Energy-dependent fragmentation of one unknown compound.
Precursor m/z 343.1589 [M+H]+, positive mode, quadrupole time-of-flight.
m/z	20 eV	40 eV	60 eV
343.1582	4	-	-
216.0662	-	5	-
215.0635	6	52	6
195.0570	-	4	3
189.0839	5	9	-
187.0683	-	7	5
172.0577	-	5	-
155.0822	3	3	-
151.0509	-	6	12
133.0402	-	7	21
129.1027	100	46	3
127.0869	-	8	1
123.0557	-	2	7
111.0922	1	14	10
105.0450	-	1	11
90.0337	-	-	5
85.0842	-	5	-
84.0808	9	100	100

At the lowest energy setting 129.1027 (C6H13N2O+) is the base peak; at the highest, 84.0808 (C5H10N+) is.
fragments: 215.0635 C9H9F2N2O2+, 133.0402 C7H5N2O+, 129.1027 C6H13N2O+, 111.0922 C6H11N2+, 105.0450 C6H5N2+, 84.0808 C5H10N+
formula: C15H20F2N4O3
smiles: CC1CCNC(=O)C1NC(=O)NCc1ccnc(OCC(F)F)c1
